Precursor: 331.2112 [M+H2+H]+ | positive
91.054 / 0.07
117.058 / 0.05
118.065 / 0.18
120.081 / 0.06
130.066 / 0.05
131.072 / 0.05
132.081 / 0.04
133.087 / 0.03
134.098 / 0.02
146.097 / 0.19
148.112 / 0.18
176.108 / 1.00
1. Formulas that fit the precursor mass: C15H30F2O3S (-0.3 ppm), C15H28ClF3N2 (-3.2 ppm), C18H24N4O2 (-5.0 ppm), C10H26ClFN8O (-5.9 ppm), C11H24N10S (-7.1 ppm); 29 CHNOPSFCl formulas within 10 ppm
2. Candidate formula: C18H24N4O2
3. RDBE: 9
4. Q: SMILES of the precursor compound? OC1CC(NCc2ccccc2N2CCOCC2)C1n1cccn1
5. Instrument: Bruker timsTOF Pro 2
6. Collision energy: 20/40/60 eV combined
